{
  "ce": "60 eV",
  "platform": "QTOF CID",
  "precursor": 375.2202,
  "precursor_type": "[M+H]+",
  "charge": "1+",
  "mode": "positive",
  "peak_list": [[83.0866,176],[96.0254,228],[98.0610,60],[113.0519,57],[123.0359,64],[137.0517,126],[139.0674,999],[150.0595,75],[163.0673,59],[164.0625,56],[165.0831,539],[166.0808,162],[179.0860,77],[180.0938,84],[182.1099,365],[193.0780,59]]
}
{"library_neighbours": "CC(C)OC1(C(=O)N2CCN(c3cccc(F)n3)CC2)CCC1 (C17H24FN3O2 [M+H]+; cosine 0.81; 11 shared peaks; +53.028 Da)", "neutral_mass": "374.2118", "candidate_formulas": "C12H26N10O4 (-2.5 ppm), C20H27FN4O2 (+3.0 ppm), C14H29F3N4O4 (-3.1 ppm), C13H24F2N10O (+7.1 ppm), C17H28F6N2 (-7.3 ppm); 52 CHNOPSFCl formulas within 10 ppm", "formula": "C20H27FN4O2", "smiles": "O=C(C1CN(C(=O)C2CCCCC2)C1)N1CCN(c2ccc(F)cn2)CC1", "name": "1-(1-cyclohexanecarbonylazetidine-3-carbonyl)-4-(5-fluoropyridin-2-yl)piperazine"}
